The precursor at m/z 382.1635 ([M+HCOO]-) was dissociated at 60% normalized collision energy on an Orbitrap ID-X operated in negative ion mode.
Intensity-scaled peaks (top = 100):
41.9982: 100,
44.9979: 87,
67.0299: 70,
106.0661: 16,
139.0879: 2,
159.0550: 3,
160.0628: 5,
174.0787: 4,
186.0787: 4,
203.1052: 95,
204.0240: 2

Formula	C17H19N7O
Smiles	Cc1ccc(NC(=O)NCCNc2ccc(-n3cccn3)nn2)cc1
